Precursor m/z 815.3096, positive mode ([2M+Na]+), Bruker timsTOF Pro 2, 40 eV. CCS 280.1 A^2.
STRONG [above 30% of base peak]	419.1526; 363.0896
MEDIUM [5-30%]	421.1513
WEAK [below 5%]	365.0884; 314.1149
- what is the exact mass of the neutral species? 396.1620
- Which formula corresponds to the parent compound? C21H24N4O2S
